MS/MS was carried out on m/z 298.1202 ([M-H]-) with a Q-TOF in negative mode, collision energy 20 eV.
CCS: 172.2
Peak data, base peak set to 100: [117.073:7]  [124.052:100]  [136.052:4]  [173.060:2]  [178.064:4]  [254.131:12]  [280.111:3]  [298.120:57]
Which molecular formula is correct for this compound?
C16H17N3O3
Q: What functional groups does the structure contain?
carboxylic acid, amide, benzene ring, pyrrolidine, pyrazole
Molecular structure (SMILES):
Cc1cc(C(=O)N2CC(C(=O)O)C(c3ccccc3)C2)n[nH]1
